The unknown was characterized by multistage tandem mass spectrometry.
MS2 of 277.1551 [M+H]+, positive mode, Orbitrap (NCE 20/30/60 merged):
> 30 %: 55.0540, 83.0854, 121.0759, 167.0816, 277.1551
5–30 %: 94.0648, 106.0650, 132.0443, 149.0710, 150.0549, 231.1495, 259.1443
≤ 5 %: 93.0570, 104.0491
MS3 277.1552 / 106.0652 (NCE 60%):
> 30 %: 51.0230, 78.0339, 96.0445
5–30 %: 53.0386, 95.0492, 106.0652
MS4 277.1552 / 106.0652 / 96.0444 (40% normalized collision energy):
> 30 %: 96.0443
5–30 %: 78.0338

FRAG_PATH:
C15H21N2O3+, minus C8H13NO3 gives C7H8N+
- what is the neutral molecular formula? C15H20N2O3
- Molecular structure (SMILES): O=C(NC(Cc1ccccn1)C(=O)O)C1CCCCC1
